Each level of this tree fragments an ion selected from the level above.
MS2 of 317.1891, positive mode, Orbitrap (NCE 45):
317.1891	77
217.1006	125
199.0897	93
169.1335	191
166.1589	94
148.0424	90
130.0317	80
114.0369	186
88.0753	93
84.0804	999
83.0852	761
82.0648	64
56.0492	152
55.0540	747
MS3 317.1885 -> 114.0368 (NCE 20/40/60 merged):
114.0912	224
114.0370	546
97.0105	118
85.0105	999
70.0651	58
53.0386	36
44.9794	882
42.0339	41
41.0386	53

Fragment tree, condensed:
C15H29N2O3S+ -(C10H21NO3)-> C5H8NS+
State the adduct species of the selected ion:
[M+H]+
Give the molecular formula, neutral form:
C15H28N2O3S
Annotated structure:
O=S(=O)(C1CCCCC1)N1CCC(N2CCOCC2)CC1
